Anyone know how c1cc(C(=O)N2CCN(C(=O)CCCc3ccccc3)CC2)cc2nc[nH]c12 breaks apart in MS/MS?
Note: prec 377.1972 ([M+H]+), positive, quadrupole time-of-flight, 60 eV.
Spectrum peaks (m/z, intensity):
145.0402 | 100 [C8H5N2O+]
129.0702 | 6 [C10H9+]
128.0626 | 3 [C10H8+]
117.0450 | 97 [C7H5N2+]
91.0544 | 22 [C7H7+]
90.0340 | 12
Collision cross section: 187.2
